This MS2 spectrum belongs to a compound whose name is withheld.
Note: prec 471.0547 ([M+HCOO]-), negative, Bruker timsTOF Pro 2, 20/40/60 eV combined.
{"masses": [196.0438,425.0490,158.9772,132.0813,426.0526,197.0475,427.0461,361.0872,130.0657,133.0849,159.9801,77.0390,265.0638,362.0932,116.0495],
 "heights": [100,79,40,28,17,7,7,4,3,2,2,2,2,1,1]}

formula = C19H20Cl2N2O3S
smiles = CC(Cc1c(Cl)cccc1Cl)NC(=O)N1CCS(=O)(=O)c2ccccc2C1
